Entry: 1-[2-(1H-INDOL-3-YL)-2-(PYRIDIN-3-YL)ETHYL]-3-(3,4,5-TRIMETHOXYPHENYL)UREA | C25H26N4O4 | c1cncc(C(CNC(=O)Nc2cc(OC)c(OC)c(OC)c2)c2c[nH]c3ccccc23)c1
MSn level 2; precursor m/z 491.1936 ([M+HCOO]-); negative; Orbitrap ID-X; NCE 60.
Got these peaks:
m 5-30%	41.998 [CNO-]; 152.034; 167.058; 204.068; 236.118 [C15H14N3-]
s 30-100%	206.084; 219.092
